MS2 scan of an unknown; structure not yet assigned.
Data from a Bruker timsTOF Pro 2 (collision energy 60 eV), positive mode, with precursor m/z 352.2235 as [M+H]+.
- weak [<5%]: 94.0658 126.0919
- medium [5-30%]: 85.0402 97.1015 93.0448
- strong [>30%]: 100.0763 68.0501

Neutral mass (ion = [M+H]+): 352.2235 - 1.0073 = 351.2162 Da.
25 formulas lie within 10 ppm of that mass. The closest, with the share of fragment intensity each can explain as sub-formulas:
C18H29N3O4 +1.2 ppm, 100%
C19H25N7 -2.6 ppm, 100%
C18H30ClN5 -7.8 ppm, 100%
Coverage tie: C18H29N3O4 and C19H25N7. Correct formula C18H29N3O4, mass error +1.2 ppm, RDBE 6.
MS2 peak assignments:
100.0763 C5H10NO+, loss of C13H20N2O3
97.1015 C7H13+, loss of C11H17N3O4
93.0448 C5H5N2+, loss of C13H25NO4
85.0402 C3H5N2O+, loss of C15H25NO3
68.0501 C4H6N+, loss of C14H24N2O4
Structure: COC1CC(c2nnc(C)o2)N(C(=O)C(C)OC2CCCC(C)C2)C1 (C18H29N3O4).
